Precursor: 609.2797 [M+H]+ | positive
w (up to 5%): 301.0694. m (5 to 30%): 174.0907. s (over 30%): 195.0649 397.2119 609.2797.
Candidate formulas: C20H43Cl2FN10O6 (-0.6 ppm), C45H36O2 (+1.5 ppm), C33H40N2O9 (-1.6 ppm), C20H38F5N10O4P (-1.8 ppm), C27H41F5N6S2 (-4.9 ppm); 280 CHNOPSFCl formulas within 5 ppm
Chemical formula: C33H40N2O9
Assigned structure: COC(=O)C1C2CC3c4[nH]c5cc(OC)ccc5c4CCN3CC2CC(OC(=O)c2cc(OC)c(OC)c(OC)c2)C1OC
Record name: reserpine
Taxonomic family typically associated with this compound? Apocynaceae
Instrument: Orbitrap ID-X
Energy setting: 20% (normalized)
